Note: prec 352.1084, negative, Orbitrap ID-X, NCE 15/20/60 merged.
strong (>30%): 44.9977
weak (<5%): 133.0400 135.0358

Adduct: [M+HCOO]-
Neutral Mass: 307.1103
Formula: C13H17N5O2S
Smiles: CN(C1CCN(c2ncnc3ncccc23)C1)S(C)(=O)=O
